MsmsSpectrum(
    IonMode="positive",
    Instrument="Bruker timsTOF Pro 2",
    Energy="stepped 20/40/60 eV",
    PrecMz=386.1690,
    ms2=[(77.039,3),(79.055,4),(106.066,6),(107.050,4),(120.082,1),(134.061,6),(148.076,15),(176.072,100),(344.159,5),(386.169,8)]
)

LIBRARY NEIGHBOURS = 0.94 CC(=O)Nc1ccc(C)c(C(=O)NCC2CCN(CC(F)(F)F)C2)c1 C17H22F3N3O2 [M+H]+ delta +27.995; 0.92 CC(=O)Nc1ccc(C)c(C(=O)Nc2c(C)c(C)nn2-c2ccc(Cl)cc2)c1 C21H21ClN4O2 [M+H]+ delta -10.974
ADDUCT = [M+H]+
NEUTRAL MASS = 385.1613
FORMULA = C18H22F3N3O3
PRECURSOR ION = C18H23F3N3O3+
FRAGMENTS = 344.159 C16H21F3N3O2+; 148.076 C9H10NO+; 79.055 C6H7+; 77.039 C6H5+
DIAGNOSTIC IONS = 77.039 = phenyl
SMILES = CC(=O)Nc1cc(C(=O)NCC2CCN(C(=O)C(F)(F)F)CC2)ccc1C
